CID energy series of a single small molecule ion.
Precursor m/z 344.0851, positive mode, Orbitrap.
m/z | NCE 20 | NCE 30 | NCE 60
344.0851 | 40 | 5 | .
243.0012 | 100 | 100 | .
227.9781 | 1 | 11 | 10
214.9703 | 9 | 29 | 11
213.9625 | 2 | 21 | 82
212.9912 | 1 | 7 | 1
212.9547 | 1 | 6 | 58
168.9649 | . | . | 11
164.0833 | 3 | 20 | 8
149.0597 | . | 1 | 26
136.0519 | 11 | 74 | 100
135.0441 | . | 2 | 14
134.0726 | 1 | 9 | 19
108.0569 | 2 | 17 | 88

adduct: [M+H]+
formula: C15H22BrNO3
smiles: CCOc1c(CNCC2CCCO2)cc(Br)cc1OC
name: N-(5-bromo-2-ethoxy-3-methoxybenzyl)-N-(tetrahydro-2-furanylmethyl)amine
